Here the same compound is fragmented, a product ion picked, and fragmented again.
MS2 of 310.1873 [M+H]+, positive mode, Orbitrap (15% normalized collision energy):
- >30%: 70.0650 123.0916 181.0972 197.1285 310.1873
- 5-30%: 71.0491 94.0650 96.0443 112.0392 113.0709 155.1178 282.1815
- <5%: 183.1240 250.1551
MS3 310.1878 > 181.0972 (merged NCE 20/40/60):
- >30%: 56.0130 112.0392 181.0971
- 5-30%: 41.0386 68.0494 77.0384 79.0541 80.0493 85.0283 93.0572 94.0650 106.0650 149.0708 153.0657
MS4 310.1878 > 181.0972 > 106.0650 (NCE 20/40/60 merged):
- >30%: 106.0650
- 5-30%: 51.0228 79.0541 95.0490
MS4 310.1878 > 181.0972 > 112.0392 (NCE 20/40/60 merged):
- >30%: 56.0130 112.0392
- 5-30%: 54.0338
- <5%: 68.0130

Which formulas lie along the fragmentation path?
C14H24N5O3+ -(C5H11N3O)-> C9H13N2O2+ -(C4H7N)-> C5H6NO2+
FORMULA	C14H23N5O3
SMILES	COCc1cn(C2CCN(C(=O)NC3CCOCC3)C2)nn1
